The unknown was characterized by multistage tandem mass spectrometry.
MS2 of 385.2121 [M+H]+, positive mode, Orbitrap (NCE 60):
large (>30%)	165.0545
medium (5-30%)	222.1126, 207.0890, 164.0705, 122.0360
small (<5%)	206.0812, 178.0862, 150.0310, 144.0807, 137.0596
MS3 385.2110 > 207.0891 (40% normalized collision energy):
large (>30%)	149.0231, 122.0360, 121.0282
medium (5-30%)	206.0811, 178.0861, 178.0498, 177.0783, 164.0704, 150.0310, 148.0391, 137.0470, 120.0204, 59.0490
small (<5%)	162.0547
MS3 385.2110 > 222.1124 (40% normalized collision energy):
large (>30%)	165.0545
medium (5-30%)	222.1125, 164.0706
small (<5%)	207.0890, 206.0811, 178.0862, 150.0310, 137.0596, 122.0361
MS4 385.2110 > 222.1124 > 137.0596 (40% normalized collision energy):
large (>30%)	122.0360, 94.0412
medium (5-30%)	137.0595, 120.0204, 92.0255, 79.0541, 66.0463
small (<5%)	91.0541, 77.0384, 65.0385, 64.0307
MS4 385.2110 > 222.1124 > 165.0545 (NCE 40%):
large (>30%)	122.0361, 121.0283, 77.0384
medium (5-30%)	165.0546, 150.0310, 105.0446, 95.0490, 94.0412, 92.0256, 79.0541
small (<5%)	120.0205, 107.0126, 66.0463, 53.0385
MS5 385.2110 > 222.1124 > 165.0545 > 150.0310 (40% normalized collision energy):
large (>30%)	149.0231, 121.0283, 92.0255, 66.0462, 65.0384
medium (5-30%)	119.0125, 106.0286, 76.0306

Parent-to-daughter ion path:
C22H29N2O4+ -(C11H16NO)-> C11H13NO3+
C22H29N2O4+ -(C10H13NO)-> C12H16NO3+ -(C4H7NO)-> C8H9O2+
C22H29N2O4+ -(C10H13NO)-> C12H16NO3+ -(C3H7N)-> C9H9O3+ -(CH3)-> C8H6O3+
Molecular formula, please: C22H28N2O4
Identify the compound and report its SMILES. COc1cccc(C(=O)NCCCN2CCOC(c3ccccc3)C2)c1OC
